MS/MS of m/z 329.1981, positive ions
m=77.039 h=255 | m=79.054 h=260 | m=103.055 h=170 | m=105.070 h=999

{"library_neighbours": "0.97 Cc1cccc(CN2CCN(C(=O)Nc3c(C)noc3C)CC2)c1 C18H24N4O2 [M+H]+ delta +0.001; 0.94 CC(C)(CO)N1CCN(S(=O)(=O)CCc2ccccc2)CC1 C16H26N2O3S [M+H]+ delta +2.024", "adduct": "[M+H]+", "formula": "C18H24N4O2", "fragments": "105.070 C8H9+, 103.055 C8H7+, 79.054 C6H7+, 77.039 C6H5+", "smiles": "CCCN(Cc1ccc(C)cc1)C(=O)NCc1nc(C2CC2)no1", "instrument": "Bruker timsTOF Pro 2", "collision_energy": "60 eV", "ccs": "182.8"}
